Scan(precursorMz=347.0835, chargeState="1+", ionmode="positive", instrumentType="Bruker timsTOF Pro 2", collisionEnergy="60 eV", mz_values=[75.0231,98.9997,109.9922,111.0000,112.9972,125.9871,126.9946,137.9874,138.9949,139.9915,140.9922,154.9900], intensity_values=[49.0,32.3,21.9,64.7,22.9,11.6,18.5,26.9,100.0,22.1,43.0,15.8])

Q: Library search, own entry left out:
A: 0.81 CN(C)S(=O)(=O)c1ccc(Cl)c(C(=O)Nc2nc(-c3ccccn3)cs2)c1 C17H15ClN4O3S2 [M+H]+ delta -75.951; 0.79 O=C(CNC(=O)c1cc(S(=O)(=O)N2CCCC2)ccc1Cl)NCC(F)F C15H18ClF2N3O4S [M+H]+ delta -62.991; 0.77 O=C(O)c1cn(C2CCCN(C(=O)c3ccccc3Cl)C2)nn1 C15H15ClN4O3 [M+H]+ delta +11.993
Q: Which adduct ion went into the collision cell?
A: [M+H]+
Q: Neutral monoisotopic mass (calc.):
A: 346.0754
Q: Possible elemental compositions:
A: C14H17Cl2FN4O (-0.4 ppm), C14H19ClN2O4S (+2.4 ppm), C17H16Cl2N4 (+3.0 ppm), C10H17F3N4O2S2 (+5.0 ppm), C12H18F3O6P (-8.9 ppm); 118 CHNOPSFCl formulas within 10 ppm
Q: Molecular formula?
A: C14H19ClN2O4S
Q: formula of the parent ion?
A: C14H20ClN2O4S+
Q: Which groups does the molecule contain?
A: amide, sulfonamide, benzene ring, morpholine, aryl chloride
Q: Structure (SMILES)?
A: CC1CN(C(=O)c2cc(S(=O)(=O)N(C)C)ccc2Cl)CCO1
Q: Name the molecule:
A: 4-chloro-N,N-dimethyl-3-(2-methylmorpholine-4-carbonyl)benzene-1-sulfonamide
